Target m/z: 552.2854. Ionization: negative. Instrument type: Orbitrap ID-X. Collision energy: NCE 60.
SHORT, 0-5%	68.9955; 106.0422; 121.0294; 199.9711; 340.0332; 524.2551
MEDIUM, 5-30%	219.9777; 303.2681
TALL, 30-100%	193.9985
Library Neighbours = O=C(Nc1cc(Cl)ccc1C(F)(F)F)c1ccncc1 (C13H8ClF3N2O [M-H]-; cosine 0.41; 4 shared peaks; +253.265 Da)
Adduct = [M-H]-
Formula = C31H43ClF3NO2
Fragments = 303.2681 C21H35O-; 219.9777 C8H2ClF3NO-; 199.9711 C8HClF2NO-; 193.9985 C7H4ClF3N-
Class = Benzene and substituted derivatives / Anilides
Smiles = CCCCCCCCCCCCCCCc1cccc(OCC)c1C(=O)Nc1ccc(Cl)c(C(F)(F)F)c1
Name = CTPB
